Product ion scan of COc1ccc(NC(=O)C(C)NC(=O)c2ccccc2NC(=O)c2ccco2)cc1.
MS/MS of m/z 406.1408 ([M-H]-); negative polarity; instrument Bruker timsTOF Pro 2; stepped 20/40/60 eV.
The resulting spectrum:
107.0378/0.19
134.0250/0.28
178.0749/0.11
193.0987/0.10
201.0437/0.12
211.0518/0.17
216.0672/0.14
406.1413/1.00
Collision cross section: 197.4
